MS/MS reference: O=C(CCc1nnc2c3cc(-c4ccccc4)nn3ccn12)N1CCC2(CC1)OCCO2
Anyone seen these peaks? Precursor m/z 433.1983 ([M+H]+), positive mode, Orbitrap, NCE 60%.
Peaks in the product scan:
strong (>30%): 83.0488 [C5H7O+] 248.0931 [C14H10N5+] 290.1041 [C16H12N5O+]
medium (5-30%): 55.0540 [C4H7+] 262.1089 [C15H12N5+]
